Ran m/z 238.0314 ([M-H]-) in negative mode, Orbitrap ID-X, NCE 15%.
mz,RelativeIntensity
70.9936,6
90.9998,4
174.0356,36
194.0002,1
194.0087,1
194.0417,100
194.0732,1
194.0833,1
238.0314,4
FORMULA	C11H7F2NO3
RDBE	8
GROUPS	carboxylic acid; benzene ring
SMILES	C(F)(F)c1nc(-c2ccccc2)oc1C(=O)O
